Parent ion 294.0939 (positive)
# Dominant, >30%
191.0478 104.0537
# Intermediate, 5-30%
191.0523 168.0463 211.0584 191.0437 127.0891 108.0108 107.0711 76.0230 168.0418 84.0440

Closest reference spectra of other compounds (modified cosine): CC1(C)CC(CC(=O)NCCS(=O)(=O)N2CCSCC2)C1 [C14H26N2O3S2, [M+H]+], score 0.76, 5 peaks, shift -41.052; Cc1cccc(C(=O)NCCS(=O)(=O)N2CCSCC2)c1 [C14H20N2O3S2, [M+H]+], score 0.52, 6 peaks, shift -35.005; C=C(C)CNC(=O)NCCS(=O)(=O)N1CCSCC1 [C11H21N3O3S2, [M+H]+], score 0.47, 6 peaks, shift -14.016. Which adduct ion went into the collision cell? [M+H]+. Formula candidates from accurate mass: C10H19N3O3S2 (-0.5 ppm), C15H13F2NO3 (+0.9 ppm), C9H14F2N5O2P (+4.5 ppm), C18H12FNO2 (+4.8 ppm), C21H11NO (+8.7 ppm); 40 CHNOPSFCl formulas within 10 ppm. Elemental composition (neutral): C10H19N3O3S2. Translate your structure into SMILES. O=C(NCCS(=O)(=O)N1CCSCC1)NC1CC1. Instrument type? Bruker timsTOF Pro 2. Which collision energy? 20/40/60 eV combined.
